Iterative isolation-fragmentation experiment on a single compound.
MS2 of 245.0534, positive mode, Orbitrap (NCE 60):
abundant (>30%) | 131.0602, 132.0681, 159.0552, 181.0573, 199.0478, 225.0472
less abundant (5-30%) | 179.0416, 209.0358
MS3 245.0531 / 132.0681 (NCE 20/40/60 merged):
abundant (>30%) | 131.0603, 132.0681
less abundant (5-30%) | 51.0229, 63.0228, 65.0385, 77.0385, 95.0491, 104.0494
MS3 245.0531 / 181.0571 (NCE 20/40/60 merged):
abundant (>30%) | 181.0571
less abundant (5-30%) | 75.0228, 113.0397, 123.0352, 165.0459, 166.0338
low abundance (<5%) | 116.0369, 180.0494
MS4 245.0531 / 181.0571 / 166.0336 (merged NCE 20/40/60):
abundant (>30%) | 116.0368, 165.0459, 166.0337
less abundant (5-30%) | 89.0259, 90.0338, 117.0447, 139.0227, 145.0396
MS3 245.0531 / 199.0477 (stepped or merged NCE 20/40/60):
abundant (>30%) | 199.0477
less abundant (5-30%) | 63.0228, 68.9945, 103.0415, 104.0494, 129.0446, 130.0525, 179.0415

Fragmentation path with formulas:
C10H8F3N2O2+, minus C2F3O2 gives C8H8N2+
C10H8F3N2O2+, minus CHFO2 gives C9H7F2N2+, minus CH3 gives C8H4F2N2+
C10H8F3N2O2+, minus CH2O2 gives C9H6F3N2+
1. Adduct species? [M+H]+
2. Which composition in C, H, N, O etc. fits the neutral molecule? C10H7F3N2O2
3. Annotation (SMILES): FC(F)(F)c1nc2cc(C(=O)O)ccc2n1C
